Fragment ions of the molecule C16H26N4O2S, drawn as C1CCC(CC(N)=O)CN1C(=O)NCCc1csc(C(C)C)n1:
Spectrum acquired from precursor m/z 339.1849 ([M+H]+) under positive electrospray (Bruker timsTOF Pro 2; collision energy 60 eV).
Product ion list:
79.0545 88 C6H7+
80.0496 50 C5H6N+
81.0705 141 C6H9+
82.0651 38 C5H8N+
83.0490 50 C5H7O+
84.0813 83 C5H10N+
85.0108 260
108.0815 71 C7H10N+
109.0650 66 C7H9O+
112.0226 98 C5H6NS+
124.0763 57 C7H10NO+
126.0919 379 C7H12NO+
138.0378 362 C7H8NS+
139.0457 999 C7H9NS+
141.0607 73 C7H11NS+
154.0692 888 C8H12NS+
156.0640 35
197.0747 90 C9H13N2OS+
Collision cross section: 180.5
